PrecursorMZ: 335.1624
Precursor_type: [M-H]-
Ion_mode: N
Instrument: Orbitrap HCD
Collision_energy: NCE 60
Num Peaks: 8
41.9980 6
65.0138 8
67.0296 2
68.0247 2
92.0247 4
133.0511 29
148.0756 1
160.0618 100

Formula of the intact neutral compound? C18H20N6O. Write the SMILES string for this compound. c1cnn(-c2cc(NCCNC(=O)c3ccc(CC)cc3)ncn2)c1.
